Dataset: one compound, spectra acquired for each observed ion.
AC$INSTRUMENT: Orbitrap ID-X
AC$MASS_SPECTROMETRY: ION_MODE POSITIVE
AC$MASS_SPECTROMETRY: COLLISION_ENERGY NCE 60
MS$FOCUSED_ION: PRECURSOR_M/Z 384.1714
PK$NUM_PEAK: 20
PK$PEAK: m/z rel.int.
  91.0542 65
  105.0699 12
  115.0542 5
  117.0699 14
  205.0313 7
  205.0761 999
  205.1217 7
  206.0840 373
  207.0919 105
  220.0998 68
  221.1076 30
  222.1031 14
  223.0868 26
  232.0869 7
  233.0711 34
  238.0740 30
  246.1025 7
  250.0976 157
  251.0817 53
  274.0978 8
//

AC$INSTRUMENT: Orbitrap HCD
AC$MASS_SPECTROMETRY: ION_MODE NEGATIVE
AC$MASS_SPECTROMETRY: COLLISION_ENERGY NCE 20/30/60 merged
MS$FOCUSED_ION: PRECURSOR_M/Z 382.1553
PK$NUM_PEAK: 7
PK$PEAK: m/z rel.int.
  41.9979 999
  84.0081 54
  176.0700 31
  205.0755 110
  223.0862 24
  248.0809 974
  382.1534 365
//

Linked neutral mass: 383.1641 from 384.1714 as [M+H]+, 383.1626 from 382.1553 as [M-H]-
Formula: C24H21N3O2
Fragments: from the [M+H]+ precursor, 250.0976 C15H12N3O+; 207.0919 C14H11N2+; 206.0840 C14H10N2+; 205.0761 C14H9N2+; 91.0542 C7H7+
Smiles: O=C(NC(CO)Cc1ccccc1)c1cc(-c2ccccn2)nc2ccccc12
